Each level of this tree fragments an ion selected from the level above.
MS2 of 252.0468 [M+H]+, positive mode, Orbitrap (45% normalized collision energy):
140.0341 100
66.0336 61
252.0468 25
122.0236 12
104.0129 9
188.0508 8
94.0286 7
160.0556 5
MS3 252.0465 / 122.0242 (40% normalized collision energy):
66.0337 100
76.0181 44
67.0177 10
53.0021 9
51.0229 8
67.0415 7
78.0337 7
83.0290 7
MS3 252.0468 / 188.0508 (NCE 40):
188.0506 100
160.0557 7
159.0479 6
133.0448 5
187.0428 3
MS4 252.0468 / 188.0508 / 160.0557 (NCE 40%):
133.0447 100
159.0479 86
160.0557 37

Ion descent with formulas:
C12H8F2NO3+, minus C6H4F2O gives C6H4NO2+
C12H8F2NO3+, minus CHFO2 gives C11H7FNO+, minus CO gives C10H7FN+
Which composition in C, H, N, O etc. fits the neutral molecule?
C12H7F2NO3
Best-matching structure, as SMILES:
O=C(O)c1ccnc(Oc2ccc(F)cc2F)c1
